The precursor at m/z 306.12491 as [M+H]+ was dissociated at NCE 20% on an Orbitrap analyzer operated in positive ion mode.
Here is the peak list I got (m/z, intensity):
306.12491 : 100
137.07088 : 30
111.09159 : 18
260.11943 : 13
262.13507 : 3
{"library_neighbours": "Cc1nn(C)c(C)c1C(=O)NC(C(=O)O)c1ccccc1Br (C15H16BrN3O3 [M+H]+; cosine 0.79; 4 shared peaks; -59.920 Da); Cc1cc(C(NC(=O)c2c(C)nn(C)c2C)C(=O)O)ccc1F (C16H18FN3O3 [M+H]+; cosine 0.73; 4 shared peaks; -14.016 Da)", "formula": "C15H16FN3O3", "precursor_ion": "C15H17FN3O3+", "fragments": "260.11943 C14H15FN3O+, 137.07088 C7H9N2O+, 111.09159 C6H11N2+", "smiles": "Cc1nn(C)c(C)c1C(=O)NC(C(=O)O)c1ccccc1F", "name": "2-(2-fluorophenyl)-2-[(1,3,5-trimethyl-1H-pyrazol-4-yl)formamido]acetic acid"}
